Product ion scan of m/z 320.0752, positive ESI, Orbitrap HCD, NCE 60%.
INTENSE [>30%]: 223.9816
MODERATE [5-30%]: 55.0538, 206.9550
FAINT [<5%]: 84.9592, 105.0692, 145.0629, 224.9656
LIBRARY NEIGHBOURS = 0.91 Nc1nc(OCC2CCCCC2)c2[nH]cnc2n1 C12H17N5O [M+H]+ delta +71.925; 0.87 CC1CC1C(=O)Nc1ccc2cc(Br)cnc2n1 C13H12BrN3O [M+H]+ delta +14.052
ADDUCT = [M+H]+
NEUTRAL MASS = 319.0684
FORMULA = C15H18BrN3
SMILES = Brc1ccc2ncnc(NC3CCCCCC3)c2c1
